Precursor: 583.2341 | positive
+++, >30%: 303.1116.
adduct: [2M+Na]+
formula: C14H17FN2O3
precursor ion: C28H34F2N4NaO6+
fragments: 303.1116 C14H17FN2NaO3+
instrument: Bruker timsTOF Pro 2
collision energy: 20/40/60 eV combined
ccs: 234.2
